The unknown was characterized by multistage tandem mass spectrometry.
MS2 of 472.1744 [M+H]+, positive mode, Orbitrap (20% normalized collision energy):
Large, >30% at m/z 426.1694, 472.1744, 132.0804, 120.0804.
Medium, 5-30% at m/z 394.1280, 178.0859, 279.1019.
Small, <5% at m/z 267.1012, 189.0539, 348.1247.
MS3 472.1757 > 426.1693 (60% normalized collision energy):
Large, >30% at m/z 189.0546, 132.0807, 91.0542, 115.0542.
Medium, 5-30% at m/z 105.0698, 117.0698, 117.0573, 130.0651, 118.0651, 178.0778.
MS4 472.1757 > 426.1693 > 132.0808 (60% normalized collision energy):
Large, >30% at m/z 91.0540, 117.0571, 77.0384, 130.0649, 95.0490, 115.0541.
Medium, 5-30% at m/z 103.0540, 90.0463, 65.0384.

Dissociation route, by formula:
C28H26NO6+ -(CH2O2)-> C27H24NO4+ -(C18H14O4)-> C9H10N+
{"formula": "C28H25NO6", "class": "Amino acids, peptides, and analogues", "smiles": "Cc1c(Cc2ccccc2)c(=O)oc2cc(OCC(=O)NC(Cc3ccccc3)C(=O)O)ccc12"}
